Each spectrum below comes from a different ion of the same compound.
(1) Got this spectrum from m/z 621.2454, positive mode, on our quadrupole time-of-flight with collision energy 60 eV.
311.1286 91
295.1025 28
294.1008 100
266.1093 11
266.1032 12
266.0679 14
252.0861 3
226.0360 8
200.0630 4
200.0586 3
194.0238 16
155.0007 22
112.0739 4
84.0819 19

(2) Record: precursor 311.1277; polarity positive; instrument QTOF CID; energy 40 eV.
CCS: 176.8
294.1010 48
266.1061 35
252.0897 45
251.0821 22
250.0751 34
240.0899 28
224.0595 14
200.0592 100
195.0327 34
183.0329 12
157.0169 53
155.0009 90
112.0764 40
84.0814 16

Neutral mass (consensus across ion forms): 310.1191 from 621.2454 as [2M+H]+, 310.1204 from 311.1277 as [M+H]+
Molecular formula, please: C14H19ClN4O2. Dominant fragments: from the [M+H]+ precursor, 294.1010 C14H17ClN3O2+, 252.0897 C12H15ClN3O+, 200.0592 C8H11ClN3O+, 157.0169 C6H6ClN2O+, 155.0009 C6H4ClN2O+. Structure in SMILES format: CC1NC(=O)CCC1Nc1ncc(C(=O)N(C)C)cc1Cl.
